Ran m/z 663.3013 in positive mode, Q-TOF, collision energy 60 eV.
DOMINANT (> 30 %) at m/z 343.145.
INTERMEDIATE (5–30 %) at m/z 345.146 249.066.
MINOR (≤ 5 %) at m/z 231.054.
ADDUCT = [2M+Na]+
FORMULA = C17H24N2O2S
GROUPS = amide, thiazole
SMILES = O=C(Cn1c2c(sc1=O)CCCCC2)NC(C1CC1)C1CC1
